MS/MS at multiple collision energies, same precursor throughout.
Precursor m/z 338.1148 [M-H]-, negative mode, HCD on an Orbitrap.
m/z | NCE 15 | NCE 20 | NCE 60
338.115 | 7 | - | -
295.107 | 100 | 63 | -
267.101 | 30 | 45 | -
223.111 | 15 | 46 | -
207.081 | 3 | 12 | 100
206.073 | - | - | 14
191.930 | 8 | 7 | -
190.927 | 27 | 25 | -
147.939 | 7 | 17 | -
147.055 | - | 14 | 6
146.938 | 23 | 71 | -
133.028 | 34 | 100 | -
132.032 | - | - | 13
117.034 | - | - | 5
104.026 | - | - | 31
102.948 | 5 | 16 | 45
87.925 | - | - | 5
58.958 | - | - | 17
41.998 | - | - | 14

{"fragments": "295.107 C17H15N2O3-, 147.055 C8H7N2O-, 41.998 CNO-", "formula": "C18H17N3O4", "name": ")(E)-)1-(4-methoxyphenyl)-2-(3-oxo-1H-2-benzofuran-1-yl)ethylidene(amino(urea", "smiles": "COc1ccc(C(CC2OC(=O)c3ccccc32)=NNC(N)=O)cc1"}
